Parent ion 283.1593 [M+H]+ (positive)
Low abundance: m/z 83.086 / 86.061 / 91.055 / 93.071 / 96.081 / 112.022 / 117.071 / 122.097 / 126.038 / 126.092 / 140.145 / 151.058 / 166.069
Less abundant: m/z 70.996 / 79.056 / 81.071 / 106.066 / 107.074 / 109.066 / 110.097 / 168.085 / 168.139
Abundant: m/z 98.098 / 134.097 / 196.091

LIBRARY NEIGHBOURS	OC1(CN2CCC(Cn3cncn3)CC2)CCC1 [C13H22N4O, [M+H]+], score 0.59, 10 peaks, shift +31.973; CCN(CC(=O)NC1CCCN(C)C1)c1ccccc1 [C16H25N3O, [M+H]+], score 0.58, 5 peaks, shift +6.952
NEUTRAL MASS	282.1514
FORMULA	C13H22N4OS
SMILES	CCCNC(=O)C1(NCc2csnn2)CCCCC1
NAME	N-propyl-1-{[(1,2,3-thiadiazol-4-yl)methyl]amino}cyclohexane-1-carboxamide
INSTRUMENT	Bruker timsTOF Pro 2
COLLISION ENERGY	40 eV
CCS	169.6
